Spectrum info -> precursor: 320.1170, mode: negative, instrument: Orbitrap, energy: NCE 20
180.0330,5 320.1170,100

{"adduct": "[M-H]-", "neutral_mass": "321.1244", "formula": "C16H20ClN3O2", "smiles": "Cn1c(NC(=O)CCC2CCOCC2)nc2c(Cl)cccc21", "name": "N-(4-chloro-1-methyl-1H-1,3-benzodiazol-2-yl)-3-(oxan-4-yl)propanamide"}
